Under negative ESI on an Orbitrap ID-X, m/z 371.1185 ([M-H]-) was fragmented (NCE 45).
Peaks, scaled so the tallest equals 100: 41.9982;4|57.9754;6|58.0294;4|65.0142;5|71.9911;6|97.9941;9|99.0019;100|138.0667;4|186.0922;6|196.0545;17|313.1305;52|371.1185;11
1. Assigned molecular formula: C18H20N4O3S
2. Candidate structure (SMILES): CC(=O)NCc1ccc(C(=O)N2CCCC2C(=O)Nc2nccs2)cc1
